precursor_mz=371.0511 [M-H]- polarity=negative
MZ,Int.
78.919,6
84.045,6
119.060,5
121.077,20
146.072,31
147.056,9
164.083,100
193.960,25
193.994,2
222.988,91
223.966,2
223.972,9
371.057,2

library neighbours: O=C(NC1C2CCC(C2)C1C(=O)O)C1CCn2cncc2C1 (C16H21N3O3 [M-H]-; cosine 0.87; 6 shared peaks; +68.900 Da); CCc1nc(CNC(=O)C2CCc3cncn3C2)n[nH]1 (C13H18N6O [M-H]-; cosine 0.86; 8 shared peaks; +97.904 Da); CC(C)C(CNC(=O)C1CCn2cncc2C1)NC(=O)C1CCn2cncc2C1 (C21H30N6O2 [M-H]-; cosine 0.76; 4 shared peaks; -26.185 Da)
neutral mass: 372.0586
formula: C17H17BrN4O
fragments: 222.988 C9H8BrN2-, 193.960 C8H5BrN-, 164.083 C8H10N3O-, 146.072 C8H8N3-, 121.077 C7H9N2-
smiles: c12cc(Br)ccc1[nH]c(CNC(=O)C1CCn3cncc3C1)c2
instrument: Bruker timsTOF Pro 2
collision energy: 40 eV
ccs: 186.6
